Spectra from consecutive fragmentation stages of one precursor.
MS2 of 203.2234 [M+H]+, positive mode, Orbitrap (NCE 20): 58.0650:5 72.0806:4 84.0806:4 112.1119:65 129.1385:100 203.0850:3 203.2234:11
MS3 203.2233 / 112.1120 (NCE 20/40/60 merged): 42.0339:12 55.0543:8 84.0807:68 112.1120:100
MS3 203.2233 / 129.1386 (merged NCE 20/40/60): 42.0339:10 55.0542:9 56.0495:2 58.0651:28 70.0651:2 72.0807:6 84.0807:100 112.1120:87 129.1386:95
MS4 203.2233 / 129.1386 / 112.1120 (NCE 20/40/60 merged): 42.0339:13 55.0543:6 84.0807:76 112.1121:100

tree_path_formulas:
C10H27N4+, minus C3H13N3 gives C7H14N+
C10H27N4+, minus C3H10N2 gives C7H17N2+, minus H3N gives C7H14N+
- Formula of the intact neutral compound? C10H26N4
- Assigned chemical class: Organic nitrogen compounds > Organonitrogen compounds > Amines
- Translate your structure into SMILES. NCCCNCCCCNCCCN
- Name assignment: spermine
- Known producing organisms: Vicia faba, Homo sapiens and others
